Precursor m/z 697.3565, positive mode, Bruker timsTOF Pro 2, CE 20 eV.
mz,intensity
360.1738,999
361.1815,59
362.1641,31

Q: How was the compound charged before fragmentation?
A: [2M+Na]+
Q: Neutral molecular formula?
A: C17H27N3O2S
